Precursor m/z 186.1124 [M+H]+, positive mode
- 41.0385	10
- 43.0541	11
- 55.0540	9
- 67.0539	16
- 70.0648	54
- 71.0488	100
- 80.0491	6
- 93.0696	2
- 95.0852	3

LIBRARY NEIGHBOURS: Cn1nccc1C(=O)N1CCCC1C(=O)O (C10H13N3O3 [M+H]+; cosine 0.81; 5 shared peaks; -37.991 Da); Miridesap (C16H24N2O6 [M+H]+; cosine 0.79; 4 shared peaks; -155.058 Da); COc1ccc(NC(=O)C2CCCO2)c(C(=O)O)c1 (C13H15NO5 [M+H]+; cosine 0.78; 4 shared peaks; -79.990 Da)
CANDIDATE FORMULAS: C9H15NO3 (-0.4 ppm)
FORMULA: C9H15NO3
PRECURSOR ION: C9H16NO3+
FRAGMENTS: 71.0488 C4H7O+; 70.0648 C4H8N+; 67.0539 C5H7+
DIAGNOSTIC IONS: 70.0648 = pyrrolinium (proline/pyrrolidine immonium)
SMILES: O=C(O)C1NCCC1C1CCCO1
INSTRUMENT: Orbitrap ID-X
COLLISION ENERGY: NCE 60%
